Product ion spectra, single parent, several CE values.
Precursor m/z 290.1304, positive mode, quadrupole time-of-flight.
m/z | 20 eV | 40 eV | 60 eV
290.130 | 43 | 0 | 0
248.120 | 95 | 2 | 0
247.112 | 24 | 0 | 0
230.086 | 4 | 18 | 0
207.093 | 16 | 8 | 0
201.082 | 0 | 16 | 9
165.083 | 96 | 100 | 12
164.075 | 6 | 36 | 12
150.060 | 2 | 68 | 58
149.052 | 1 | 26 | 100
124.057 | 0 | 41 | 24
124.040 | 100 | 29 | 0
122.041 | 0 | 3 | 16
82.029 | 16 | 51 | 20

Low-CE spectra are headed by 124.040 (C6H6NO2+); high-CE spectra are headed by 149.052 (C8H6FN2+).
{"adduct": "[M+H]+", "formula": "C15H16FN3O2", "smiles": "Cc1noc(C)c1C(=O)N1CCN(C)c2ccc(F)cc21"}
